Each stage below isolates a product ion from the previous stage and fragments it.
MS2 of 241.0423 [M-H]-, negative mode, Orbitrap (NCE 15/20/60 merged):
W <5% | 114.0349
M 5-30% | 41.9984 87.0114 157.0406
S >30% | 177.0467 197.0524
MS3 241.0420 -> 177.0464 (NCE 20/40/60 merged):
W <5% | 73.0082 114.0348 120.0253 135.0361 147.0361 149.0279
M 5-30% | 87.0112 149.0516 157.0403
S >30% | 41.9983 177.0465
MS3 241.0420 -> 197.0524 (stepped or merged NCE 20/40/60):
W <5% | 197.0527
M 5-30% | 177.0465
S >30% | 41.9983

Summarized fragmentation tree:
C10H7F2N2O3- -(CHFO2)-> C9H6FN2O-
C10H7F2N2O3- -(CO2)-> C9H7F2N2O-
formula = C10H8F2N2O3
smiles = Fc1cc(F)c(C(=O)O)cc1N1CCNC1=O
